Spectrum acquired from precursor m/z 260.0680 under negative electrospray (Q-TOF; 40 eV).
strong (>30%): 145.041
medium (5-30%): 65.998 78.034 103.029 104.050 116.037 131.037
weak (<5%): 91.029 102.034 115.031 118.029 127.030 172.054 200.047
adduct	[M-H]-
formula	C12H11N3O4
smiles	CN(CC(=O)O)C(=O)c1cc(-c2ccncc2)on1
